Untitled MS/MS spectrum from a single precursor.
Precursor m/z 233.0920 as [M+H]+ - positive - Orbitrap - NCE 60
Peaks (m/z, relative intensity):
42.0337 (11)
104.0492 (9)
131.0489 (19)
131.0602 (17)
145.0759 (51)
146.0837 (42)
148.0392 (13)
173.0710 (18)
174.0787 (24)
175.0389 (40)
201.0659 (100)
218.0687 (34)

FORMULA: C12H12N2O3
GROUPS: carboxylic acid; methoxy; benzene ring; pyrazole
SMILES: COc1ccc(C(=O)O)cc1-c1ccn(C)n1
